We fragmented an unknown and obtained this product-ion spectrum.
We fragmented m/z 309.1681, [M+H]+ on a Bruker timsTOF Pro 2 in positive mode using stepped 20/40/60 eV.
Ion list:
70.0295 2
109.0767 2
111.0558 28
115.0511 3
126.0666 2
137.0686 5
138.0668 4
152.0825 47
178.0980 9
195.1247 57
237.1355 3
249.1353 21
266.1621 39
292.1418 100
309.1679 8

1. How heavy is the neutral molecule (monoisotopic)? 308.1597
2. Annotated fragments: 292.1418 C13H18N5O3+, 195.1247 C9H15N4O+, 152.0825 C7H10N3O+
3. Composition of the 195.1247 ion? C9H15N4O+
4. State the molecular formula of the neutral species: C13H20N6O3
5. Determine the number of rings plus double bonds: 7
6. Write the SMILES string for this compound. COc1cc(N2CCN(C(=O)CCNC(N)=O)CC2)ncn1
